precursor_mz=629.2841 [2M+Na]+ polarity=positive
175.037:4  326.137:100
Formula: C17H21NO4
Smiles: COc1ccccc1C(=O)N1C(C(=O)O)CC2CCCCC21
Instrument: Bruker timsTOF Pro 2
Collision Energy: 20/40/60 eV combined
Ccs: 245.0
